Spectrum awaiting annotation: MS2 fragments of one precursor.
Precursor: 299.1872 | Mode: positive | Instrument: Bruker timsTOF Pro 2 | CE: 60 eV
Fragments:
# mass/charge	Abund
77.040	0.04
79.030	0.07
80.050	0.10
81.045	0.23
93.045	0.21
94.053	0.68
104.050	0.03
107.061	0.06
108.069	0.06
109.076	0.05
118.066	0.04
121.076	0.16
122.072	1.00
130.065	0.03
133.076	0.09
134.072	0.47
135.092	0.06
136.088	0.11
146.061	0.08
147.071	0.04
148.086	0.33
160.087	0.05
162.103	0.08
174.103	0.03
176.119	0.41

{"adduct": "[M+H]+", "neutral_mass": "298.1794", "precursor_ion": "C17H23N4O+", "fragments": "134.072 C7H8N3+, 122.072 C6H8N3+, 94.053 C5H6N2+", "formula": "C17H22N4O", "rdbe": "9", "groups": "methoxy, aniline nitrogen, benzene ring, piperidine, pyrimidine", "name": "N-(3-methoxyphenyl)-1-(2-methylpyrimidin-4-yl)piperidin-4-amine", "smiles": "COc1cccc(NC2CCN(c3ccnc(C)n3)CC2)c1"}
